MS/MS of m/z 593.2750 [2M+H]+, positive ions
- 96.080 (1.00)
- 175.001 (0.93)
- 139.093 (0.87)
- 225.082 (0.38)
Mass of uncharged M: 296.1336
Which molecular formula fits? C15H18F2N2O2
Fragmentation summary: 96.080 C6H10N+
Functional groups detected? alcohol; urea; benzene ring; aryl fluoride
Compound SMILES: O=C(NCCc1cccc(F)c1F)N1CC(O)(C2CC2)C1
Which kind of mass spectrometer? Bruker timsTOF Pro 2
Energy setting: 60 eV
Collision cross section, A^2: 227.3
